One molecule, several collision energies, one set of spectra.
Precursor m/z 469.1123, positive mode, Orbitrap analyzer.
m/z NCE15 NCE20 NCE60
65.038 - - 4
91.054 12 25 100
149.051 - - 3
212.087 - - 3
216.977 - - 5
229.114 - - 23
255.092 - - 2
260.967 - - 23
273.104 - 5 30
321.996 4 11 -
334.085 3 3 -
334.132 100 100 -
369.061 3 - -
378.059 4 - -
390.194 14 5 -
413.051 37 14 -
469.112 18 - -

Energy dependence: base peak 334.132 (C17H19FN2O4+) at low CE -> 91.054 (C7H7+) at high CE.
What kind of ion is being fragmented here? [M+H]+. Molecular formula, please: C21H26BrFN2O4. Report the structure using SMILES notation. c1c(F)c(NC(=O)OC(C)(C)C)cc(Br)c1NCC(O)COCc1ccccc1.
